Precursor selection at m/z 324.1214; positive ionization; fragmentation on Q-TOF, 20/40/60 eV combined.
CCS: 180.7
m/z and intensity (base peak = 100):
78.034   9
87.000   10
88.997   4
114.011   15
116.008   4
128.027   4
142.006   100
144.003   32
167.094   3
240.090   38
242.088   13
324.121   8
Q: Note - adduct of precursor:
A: [M+H]+
Q: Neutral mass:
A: 323.1149
Q: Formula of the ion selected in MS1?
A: C14H19ClN5O2+
Q: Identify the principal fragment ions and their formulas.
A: 240.090 C11H15ClN3O+; 142.006 C6H5ClNO+; 114.011 C5H5ClN+
Q: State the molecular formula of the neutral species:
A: C14H18ClN5O2
Q: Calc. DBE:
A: 8
Q: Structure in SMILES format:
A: Cc1nc(CN2CCN(C(=O)c3cc(Cl)cn3C)CC2)no1
